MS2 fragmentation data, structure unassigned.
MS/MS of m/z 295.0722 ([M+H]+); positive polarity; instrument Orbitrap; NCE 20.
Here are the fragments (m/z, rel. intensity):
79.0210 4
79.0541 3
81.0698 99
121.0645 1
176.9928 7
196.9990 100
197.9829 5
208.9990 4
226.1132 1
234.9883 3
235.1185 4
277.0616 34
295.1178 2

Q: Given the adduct [M+H]+, what is the neutral mass? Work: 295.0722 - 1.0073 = 294.0649 Da.
Taking C11H13F3N2O2S from the 25 candidates at 5 ppm (-0.2 ppm error, RDBE 5).
Explained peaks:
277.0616 C11H12F3N2OS+, loss of water (H2O)
208.9990 C6H4F3N2OS+, loss of C5H10O
196.9990 C5H4F3N2OS+, loss of C6H10O
176.9928 C5H3F2N2OS+, loss of C6H11FO
81.0698 C6H9+, loss of C5H5F3N2O2S
The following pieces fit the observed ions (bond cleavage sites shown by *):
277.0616 *C1(CNC(=O)c2ncsc2C(F)(F)F)CCCC1
208.9990 *CNC(=O)c1ncsc1C(F)(F)F
196.9990 *NC(=O)c1ncsc1C(F)(F)F
81.0698 *CC1(*)CCCC1
The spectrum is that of N-[(1-hydroxycyclopentyl)methyl]-5-(trifluoromethyl)-1,3-thiazole-4-carboxamide, C11H13F3N2O2S, SMILES C(NC(=O)c1ncsc1C(F)(F)F)C1(O)CCCC1.
